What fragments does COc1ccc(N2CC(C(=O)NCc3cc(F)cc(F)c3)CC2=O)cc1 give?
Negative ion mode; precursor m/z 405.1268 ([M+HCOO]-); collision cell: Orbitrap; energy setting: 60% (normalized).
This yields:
Tall (30-100%): 196.0207	224.0519 | Medium (5-30%): 44.9977	61.9879	82.0292 [C4H4NO-]	92.0499 [C6H6N-]	113.0202	127.0357	168.0257	181.0461	196.0567	206.0413
